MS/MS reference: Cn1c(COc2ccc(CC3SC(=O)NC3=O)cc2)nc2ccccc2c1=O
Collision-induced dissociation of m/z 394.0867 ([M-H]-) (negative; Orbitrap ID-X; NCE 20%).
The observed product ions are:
- dominant, over 30%: 179.017 [C9H7O2S-] / 214.062
- intermediate, 5 to 30%: 151.022 [C8H7OS-] / 288.044 / 394.085 [C20H16N3O4S-]
